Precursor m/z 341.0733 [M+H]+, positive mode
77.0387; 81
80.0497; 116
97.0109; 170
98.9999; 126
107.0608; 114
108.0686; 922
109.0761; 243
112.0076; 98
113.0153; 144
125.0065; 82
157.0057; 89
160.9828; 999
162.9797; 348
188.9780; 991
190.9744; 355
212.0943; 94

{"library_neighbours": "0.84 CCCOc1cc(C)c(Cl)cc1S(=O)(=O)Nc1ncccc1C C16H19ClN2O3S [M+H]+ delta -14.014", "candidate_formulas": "C12H11F2N6O2P (+3.3 ppm), C15H17ClN2O3S (+3.5 ppm), C11H21ClF3O2PS (+5.8 ppm), C12H13ClN6O4 (-7.8 ppm); 116 CHNOPSFCl formulas within 10 ppm", "formula": "C15H17ClN2O3S", "fragments": "188.9780 C7H6ClO2S+, 160.9828 C6H6ClOS+, 113.0153 C6H6Cl+, 109.0761 C6H9N2+, 108.0686 C6H8N2+", "groups": "sulfonamide; benzene ring; pyridine; aryl chloride", "smiles": "CCOc1cc(C)c(Cl)cc1S(=O)(=O)Nc1ncccc1C", "instrument": "Bruker timsTOF Pro 2", "collision_energy": "40 eV", "ccs": "174.6"}
